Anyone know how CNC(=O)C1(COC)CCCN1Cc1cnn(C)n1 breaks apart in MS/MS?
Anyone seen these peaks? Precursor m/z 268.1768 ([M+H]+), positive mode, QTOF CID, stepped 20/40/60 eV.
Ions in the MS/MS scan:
209.140 : 1.00 [C10H17N4O+] / 96.056 : 0.41 [C4H6N3+] / 113.084 : 0.12 / 268.178 : 0.12 [C12H22N5O2+] / 236.151 : 0.12 [C11H18N5O+] / 98.061 : 0.11 [C5H8NO+] / 179.130 : 0.06 [C9H15N4+] / 177.115 : 0.06 [C9H13N4+] / 136.088 : 0.04 [C7H10N3+] / 205.109 : 0.03 [C10H13N4O+]
